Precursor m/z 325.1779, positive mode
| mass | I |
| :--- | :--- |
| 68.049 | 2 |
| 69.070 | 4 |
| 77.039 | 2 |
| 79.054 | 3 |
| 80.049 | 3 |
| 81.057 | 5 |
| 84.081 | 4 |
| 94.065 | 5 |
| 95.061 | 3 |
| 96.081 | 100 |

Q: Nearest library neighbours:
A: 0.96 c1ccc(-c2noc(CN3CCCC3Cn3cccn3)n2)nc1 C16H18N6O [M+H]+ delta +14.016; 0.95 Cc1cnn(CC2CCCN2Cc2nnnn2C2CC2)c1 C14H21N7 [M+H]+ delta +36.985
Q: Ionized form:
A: [M+H]+
Q: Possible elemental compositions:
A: C17H20N6O (+2.4 ppm), C13H25FN2O6 (+3.0 ppm), C9H24N8O3S (+4.4 ppm), C14H24N6OS (-8.0 ppm); 35 CHNOPSFCl formulas within 10 ppm
Q: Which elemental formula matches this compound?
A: C17H20N6O
Q: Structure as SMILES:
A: Cc1cnn(CC2CCCN2Cc2nc(-c3ccccn3)no2)c1
Q: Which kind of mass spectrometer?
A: Bruker timsTOF Pro 2
Q: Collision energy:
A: 60 eV
Q: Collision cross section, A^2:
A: 172.8
